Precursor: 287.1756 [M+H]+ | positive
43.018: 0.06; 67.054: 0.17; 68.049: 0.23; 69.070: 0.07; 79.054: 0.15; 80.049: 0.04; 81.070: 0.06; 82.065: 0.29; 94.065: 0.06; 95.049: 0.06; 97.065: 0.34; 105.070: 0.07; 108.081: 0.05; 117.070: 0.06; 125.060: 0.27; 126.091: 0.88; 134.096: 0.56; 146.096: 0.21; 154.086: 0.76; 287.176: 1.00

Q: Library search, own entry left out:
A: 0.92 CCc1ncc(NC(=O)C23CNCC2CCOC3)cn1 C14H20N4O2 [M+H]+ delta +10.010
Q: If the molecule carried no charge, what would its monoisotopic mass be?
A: 286.1681
Q: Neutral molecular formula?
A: C17H22N2O2
Q: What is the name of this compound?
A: rac-2-[(3aR,7aR)-octahydropyrano[3,4-c]pyrrole-3a-carbonyl]-1,2,3,4-tetrahydroisoquinoline
Q: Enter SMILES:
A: C1NCC2CCOCC12C(=O)N1CCc2ccccc2C1
Q: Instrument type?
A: Orbitrap ID-X, MSn scans merged into one pseudo-MS2
Q: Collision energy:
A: merged NCE 20/30/40/60
